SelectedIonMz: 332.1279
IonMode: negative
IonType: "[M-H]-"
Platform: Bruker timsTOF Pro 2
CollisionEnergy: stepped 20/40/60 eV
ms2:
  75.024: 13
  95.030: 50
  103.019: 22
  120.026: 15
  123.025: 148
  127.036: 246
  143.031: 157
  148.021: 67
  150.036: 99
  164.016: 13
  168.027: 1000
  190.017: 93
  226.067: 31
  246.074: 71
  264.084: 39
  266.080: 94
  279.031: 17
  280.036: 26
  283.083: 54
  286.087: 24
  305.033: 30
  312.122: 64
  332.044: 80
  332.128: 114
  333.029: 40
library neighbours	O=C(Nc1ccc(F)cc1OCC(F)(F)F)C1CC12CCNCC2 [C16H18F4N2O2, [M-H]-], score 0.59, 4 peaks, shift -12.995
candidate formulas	C16H19F4NO2 (0.0 ppm), C8H24ClN7O3S (+0.6 ppm), C10H25Cl2N5O3 (+5.2 ppm), C16H25ClFNOS (+6.7 ppm), C18H20FNO4 (-7.4 ppm); 52 CHNOPSFCl formulas within 10 ppm
formula	C16H19F4NO2
fragments	168.027 C8H4F2NO-, 150.036 C8H5FNO-, 143.031 C7H5F2O-, 127.036 C7H5F2-, 123.025 C7H4FO-
rdbe	6
groups	amide, benzene ring
smiles	CCOc1ccccc1C(F)(F)C(=O)NCC1CCC(F)(F)C1
